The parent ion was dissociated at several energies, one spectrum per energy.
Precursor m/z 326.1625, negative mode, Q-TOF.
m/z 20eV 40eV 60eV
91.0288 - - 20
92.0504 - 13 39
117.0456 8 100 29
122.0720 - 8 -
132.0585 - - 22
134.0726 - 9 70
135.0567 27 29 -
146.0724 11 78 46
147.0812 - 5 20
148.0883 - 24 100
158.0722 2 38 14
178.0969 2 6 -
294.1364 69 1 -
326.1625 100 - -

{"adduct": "[M-H]-", "fragments": "294.1364 C16H16N5O-, 158.0722 C9H8N3-, 146.0724 C8H8N3-, 135.0567 C7H7N2O-, 134.0726 C7H8N3-, 132.0585 C7H6N3-, 117.0456 C7H5N2-, 92.0504 C6H6N-", "formula": "C17H21N5O2", "name": "5-[(2S,4R)-2-(3-cyclopropyl-1H-1,2,4-triazol-5-yl)-4-methoxypyrrolidine-1-carbonyl]-2-methylpyridine", "smiles": "COC1CC(c2nc(C3CC3)n[nH]2)N(C(=O)c2ccc(C)nc2)C1"}
